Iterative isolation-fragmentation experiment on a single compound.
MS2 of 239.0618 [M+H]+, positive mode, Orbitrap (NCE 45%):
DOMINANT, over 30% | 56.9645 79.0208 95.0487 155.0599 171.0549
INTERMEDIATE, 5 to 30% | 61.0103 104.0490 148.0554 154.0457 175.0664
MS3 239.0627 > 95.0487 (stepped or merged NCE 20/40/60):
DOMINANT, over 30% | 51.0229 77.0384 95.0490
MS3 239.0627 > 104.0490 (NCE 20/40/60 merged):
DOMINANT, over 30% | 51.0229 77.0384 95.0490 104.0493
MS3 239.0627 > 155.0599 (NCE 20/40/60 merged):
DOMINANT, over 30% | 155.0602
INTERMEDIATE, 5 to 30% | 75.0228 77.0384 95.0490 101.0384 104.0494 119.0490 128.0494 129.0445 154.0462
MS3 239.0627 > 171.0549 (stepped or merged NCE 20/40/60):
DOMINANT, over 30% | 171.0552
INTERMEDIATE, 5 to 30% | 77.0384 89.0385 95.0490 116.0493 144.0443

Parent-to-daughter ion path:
C11H9F2N2O2+ -(CH2F2O2)-> C10H7N2+
C11H9F2N2O2+ -(CH2F2O)-> C10H7N2O+
Formula	C11H8F2N2O2
Smiles	O=C(O)c1cnn(-c2ccccc2)c1C(F)F
